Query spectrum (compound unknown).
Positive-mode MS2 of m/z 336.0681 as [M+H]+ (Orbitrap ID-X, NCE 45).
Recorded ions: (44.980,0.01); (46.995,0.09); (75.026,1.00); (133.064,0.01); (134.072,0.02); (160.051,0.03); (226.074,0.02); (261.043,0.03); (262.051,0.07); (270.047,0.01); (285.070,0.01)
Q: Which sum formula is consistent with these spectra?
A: C14H14ClN5OS
Q: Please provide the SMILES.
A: CSCCNc1cnn(-c2nc3ccccc3[nH]2)c(=O)c1Cl
